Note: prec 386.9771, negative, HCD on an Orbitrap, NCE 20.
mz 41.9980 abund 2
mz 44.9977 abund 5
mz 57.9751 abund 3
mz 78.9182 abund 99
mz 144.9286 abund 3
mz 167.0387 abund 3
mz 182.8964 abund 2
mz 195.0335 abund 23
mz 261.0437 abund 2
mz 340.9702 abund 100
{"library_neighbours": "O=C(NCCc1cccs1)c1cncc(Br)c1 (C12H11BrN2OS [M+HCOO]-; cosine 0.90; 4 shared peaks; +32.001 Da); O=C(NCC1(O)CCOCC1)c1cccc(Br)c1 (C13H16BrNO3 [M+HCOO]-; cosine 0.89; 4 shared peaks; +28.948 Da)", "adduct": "[M+HCOO]-", "formula": "C11H11BrN4O2S", "smiles": "Cc1nnc(N2CC(NC(=O)c3ccc(Br)o3)C2)s1"}
